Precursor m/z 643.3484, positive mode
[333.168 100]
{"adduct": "[2M+Na]+", "formula": "C18H22N4O", "precursor_ion": "C36H44N8NaO2+", "instrument": "Bruker timsTOF Pro 2", "collision_energy": "60 eV", "ccs": "241.0"}
